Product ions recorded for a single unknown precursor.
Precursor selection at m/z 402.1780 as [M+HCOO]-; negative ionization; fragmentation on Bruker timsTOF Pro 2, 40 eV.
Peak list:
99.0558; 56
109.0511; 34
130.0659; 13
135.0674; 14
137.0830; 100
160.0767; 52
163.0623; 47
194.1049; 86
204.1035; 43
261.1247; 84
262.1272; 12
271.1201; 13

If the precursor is [M+HCOO]-, then M = 402.1780 - 44.9982 = 357.1798 Da.
Mass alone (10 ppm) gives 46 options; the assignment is C18H23N5O3, error -0.8 ppm, RDBE 10.
Peak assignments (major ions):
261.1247 C14H17N2O3-, loss of C5H7N3O2
204.1035 C12H14NO2-, loss of C7H10N4O3
194.1049 C8H12N5O-, loss of C11H12O4
163.0623 C7H7N4O-, loss of C12H17NO4
160.0767 C10H10NO-, loss of C9H14N4O4
137.0830 C6H9N4-, loss of C13H15NO5
135.0674 C6H7N4-, loss of C13H17NO5
130.0659 C9H8N-, loss of C10H16N4O5
99.0558 C4H7N2O-, loss of C15H17N3O4
Compound: 7-[3-(2-methoxyphenyl)propanoyl]-N,3-dimethyl-5H,6H,7H,8H-[1,2,4]triazolo[4,3-a]pyrazine-6-carboxamide. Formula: C18H23N5O3. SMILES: CNC(=O)C1Cn2c(C)nnc2CN1C(=O)CCc1ccccc1OC.
